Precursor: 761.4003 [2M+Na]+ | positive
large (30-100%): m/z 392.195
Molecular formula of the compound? C21H27N3O3. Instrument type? Bruker timsTOF Pro 2. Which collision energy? 60 eV. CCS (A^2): 284.9.
